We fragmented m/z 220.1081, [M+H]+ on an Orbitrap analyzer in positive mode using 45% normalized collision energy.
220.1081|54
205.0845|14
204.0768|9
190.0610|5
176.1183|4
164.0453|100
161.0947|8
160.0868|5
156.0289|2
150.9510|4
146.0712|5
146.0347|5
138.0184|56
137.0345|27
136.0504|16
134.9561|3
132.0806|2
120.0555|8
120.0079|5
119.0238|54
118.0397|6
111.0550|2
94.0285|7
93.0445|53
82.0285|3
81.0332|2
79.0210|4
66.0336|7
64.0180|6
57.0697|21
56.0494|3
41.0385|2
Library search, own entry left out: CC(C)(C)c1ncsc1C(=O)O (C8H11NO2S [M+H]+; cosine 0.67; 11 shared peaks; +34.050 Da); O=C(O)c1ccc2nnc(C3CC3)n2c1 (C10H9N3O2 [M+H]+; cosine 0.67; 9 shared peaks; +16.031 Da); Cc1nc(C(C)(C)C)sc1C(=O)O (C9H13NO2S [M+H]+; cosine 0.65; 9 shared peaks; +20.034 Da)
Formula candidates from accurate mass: C11H13N3O2 (+0.2 ppm), C6H14ClN7 (+4.1 ppm)
Chemical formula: C11H13N3O2
Top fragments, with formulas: 205.0845 C10H11N3O2+, 204.0768 C10H10N3O2+, 164.0453 C7H6N3O2+, 136.0504 C6H6N3O+, 57.0697 C4H9+
Diagnostic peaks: 57.0697 = butyl cation
What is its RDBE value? 7
Report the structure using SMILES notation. CC(C)(C)c1nnc2ccc(C(=O)O)cn12
